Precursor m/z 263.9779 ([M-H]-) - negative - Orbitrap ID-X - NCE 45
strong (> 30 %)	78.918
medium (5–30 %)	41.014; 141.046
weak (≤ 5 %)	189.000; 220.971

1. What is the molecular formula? C10H8BrN3O
2. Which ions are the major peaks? 141.046 C9H5N2-, 78.918 Br-
3. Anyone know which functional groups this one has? benzene ring; pyrimidine; aryl bromide
4. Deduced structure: Nc1nc(=O)c(Br)c(-c2ccccc2)[nH]1
